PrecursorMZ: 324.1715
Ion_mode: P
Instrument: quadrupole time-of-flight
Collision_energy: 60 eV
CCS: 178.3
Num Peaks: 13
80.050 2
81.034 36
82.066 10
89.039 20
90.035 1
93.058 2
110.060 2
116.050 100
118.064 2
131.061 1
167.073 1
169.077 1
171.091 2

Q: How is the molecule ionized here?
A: [M+H]+
Q: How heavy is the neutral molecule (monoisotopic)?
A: 323.1634
Q: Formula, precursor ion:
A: C19H22N3O2+
Q: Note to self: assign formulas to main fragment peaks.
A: 116.050 C8H6N+, 89.039 C7H5+, 81.034 C5H5O+
Q: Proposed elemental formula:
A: C19H21N3O2
Q: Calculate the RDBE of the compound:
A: 11
Q: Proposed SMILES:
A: N#Cc1ccccc1CN1CCC(C(=O)NCc2ccco2)CC1
